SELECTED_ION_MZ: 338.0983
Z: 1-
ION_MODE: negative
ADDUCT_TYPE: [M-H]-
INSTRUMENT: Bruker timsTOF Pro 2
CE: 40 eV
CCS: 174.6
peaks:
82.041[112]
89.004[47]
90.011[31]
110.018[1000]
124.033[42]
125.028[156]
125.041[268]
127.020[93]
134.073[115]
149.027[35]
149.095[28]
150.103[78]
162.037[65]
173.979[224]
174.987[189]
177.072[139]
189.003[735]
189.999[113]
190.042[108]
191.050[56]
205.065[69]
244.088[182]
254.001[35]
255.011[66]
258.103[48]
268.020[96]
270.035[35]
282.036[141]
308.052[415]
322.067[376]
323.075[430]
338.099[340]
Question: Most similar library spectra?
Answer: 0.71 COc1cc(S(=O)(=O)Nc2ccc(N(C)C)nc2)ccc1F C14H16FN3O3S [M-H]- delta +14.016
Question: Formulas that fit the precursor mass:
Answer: C15H18FN3O3S (+0.8 ppm), C14H20ClF2NO4 (+2.0 ppm), C18H17N3O2S (+4.2 ppm), C15H21N3O2S2 (-5.7 ppm); 73 CHNOPSFCl formulas within 10 ppm
Question: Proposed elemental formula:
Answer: C15H18FN3O3S
Question: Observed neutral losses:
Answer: CH3 (a methyl radical) to 323.075
Question: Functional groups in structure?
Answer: methoxy; sulfonamide; benzene ring; pyrazole; aryl fluoride
Question: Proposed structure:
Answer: COc1cc(S(=O)(=O)Nc2ccnn2C(C)C2CC2)ccc1F
Question: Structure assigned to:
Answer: N-[1-(1-cyclopropylethyl)-1H-pyrazol-5-yl]-4-fluoro-3-methoxybenzene-1-sulfonamide
